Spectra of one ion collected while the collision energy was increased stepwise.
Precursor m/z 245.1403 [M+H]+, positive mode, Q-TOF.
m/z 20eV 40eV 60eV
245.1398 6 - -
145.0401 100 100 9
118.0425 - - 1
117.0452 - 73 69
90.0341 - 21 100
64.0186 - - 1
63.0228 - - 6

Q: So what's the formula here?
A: C13H16N4O
Q: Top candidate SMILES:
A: C1(C)CNCCN1C(=O)c1ccc2[nH]ncc2c1
